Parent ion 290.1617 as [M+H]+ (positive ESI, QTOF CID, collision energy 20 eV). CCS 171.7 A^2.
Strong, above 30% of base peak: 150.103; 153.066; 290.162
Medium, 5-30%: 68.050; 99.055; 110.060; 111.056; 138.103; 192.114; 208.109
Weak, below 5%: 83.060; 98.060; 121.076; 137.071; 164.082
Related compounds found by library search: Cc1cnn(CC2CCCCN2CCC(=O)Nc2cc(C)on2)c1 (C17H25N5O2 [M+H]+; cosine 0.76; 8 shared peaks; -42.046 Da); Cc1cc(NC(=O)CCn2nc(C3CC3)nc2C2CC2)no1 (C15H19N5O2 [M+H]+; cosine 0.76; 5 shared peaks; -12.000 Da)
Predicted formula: C14H19N5O2
Major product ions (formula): 208.109 C10H14N3O2+, 192.114 C10H14N3O+, 153.066 C7H9N2O2+, 150.103 C8H12N3+, 138.103 C7H12N3+, 111.056 C5H7N2O+, 110.060 C6H8NO+, 68.050 C4H6N+
Top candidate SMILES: Cc1cnn(C2CN(CCC(=O)Nc3cc(C)on3)C2)c1
